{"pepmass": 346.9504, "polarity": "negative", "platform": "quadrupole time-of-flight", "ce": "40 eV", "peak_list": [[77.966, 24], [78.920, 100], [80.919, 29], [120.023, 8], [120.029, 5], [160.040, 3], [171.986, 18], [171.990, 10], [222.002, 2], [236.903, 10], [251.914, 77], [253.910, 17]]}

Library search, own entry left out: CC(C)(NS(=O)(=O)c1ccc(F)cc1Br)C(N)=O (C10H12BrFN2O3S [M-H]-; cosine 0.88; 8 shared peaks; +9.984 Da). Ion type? [M-H]-. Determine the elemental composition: C11H10BrFN2O3S. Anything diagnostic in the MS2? 78.920 = bromide. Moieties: amide, sulfonamide, benzene ring, aryl fluoride, aryl bromide, alkyne. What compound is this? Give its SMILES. C#CCC(NS(=O)(=O)c1ccc(F)cc1Br)C(N)=O.
